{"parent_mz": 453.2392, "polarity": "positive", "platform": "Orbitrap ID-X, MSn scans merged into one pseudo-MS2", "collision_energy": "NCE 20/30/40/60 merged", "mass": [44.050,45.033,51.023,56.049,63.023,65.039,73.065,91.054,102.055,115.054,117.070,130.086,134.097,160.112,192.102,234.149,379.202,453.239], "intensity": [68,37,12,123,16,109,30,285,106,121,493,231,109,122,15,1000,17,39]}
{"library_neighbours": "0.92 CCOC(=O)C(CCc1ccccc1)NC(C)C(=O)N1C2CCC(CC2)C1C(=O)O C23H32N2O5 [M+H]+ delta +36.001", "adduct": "[M+H]+", "candidate_formulas": "C20H38Cl2N4O3 (-0.4 ppm), C22H28F4N6 (+1.7 ppm), C26H32N2O5 (+1.8 ppm), C17H34F5N4O2P (-4.5 ppm); 67 CHNOPSFCl formulas within 5 ppm", "formula": "C26H32N2O5", "groups": "carboxylic acid; ester; amide; secondary amine; benzene ring", "smiles": "CCOC(=O)C(CCc1ccccc1)NC(C)C(=O)N(CC(=O)O)C1Cc2ccccc2C1", "name": "Delapril"}
